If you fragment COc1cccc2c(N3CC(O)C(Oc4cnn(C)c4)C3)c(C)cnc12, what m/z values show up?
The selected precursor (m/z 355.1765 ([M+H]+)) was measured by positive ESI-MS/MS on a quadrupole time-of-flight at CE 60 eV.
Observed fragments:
high: 159.069	169.077	185.072	186.079	201.103	241.134
mid: 158.084	170.084	183.069	199.090	225.103
